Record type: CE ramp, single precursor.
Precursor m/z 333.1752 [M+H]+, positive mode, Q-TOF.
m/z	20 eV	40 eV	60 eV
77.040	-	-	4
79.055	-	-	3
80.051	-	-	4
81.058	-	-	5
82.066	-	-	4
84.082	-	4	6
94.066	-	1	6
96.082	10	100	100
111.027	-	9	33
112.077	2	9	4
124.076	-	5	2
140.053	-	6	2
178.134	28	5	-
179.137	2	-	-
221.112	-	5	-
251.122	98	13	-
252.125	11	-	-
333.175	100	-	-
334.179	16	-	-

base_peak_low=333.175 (C17H25N4OS+); base_peak_high=96.082 (C6H10N+)
Question: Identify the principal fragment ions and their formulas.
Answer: 251.122 C13H19N2OS+; 178.134 C10H16N3+; 111.027 C6H7S+; 96.082 C6H10N+
Question: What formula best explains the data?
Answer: C17H24N4OS
Question: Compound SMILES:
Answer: C(C1CCCN1CC(=O)NCCc1ccsc1)n1cc(C)cn1
